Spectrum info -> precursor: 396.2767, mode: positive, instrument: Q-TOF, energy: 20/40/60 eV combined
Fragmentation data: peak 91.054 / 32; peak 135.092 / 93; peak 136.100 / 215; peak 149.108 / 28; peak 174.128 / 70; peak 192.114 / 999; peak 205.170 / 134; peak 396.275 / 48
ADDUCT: [M+H]+
NEUTRAL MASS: 395.2685
PRECURSOR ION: C23H34N5O+
FRAGMENTS: 205.170 C13H21N2+, 192.114 C10H14N3O+, 174.128 C12H16N+, 136.100 C8H12N2+, 135.092 C8H11N2+, 91.054 C7H7+
DIAGNOSTIC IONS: 91.054 = benzyl/tropylium
FORMULA: C23H33N5O
RDBE: 10
GROUPS: tertiary amine, urea, benzene ring, piperidine, imidazole
SMILES: Cc1cn2c(n1)C(CNC(=O)N(C)C1CCCN(Cc3ccccc3)C1)CCC2
NAME: 1-(1-benzylpiperidin-3-yl)-1-methyl-3-({2-methyl-5H,6H,7H,8H-imidazo[1,2-a]pyridin-8-yl}methyl)urea
